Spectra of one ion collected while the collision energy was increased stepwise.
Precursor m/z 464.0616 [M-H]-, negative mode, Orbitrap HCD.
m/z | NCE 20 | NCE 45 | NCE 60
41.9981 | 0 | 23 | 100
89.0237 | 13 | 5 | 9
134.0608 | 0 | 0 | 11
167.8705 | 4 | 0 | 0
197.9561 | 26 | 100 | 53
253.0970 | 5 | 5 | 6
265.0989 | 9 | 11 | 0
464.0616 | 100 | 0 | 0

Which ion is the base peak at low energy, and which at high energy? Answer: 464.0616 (C23H19BrN3O3-) and 41.9981 (CNO-), respectively.
Fragments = 265.0989 C16H13N2O2-, 197.9561 C7H5BrNO-, 134.0608 C8H8NO-, 41.9981 CNO-
Formula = C23H20BrN3O3
Smiles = N(C(=O)c1cc2c([nH]c1=O)CCC2)c1ccc(CNC(=O)c2ccc(Br)cc2)cc1
